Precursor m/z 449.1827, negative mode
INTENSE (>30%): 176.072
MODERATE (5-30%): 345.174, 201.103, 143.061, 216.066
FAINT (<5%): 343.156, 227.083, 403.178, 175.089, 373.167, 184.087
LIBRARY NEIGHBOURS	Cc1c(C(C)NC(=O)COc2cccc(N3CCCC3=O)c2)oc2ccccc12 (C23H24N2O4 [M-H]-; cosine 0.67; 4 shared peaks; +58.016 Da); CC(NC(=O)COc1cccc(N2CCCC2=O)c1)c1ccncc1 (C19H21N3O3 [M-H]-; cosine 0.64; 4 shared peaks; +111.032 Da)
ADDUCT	[M+HCOO]-
FORMULA	C23H24N4O3
SMILES	CC(NC(=O)COc1cccc(N2CCCC2=O)c1)c1ccc(-n2ccnc2)cc1
INSTRUMENT	Bruker timsTOF Pro 2
COLLISION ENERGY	40 eV
CCS	203.2
